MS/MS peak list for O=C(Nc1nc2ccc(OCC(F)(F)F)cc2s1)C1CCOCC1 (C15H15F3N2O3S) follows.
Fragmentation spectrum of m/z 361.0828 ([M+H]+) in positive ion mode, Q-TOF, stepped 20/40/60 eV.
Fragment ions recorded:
LARGE [above 30% of base peak]: [166.020 [C7H6N2OS+] / 249.031 [C9H8F3N2OS+] / 361.084 [C15H16F3N2O3S+]]
MEDIUM [5-30%]: [85.065 [C5H9O+] / 138.025 [C6H6N2S+] / 251.027]
SMALL [below 5%]: [67.054 [C5H7+] / 168.016]
CCS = 182.4
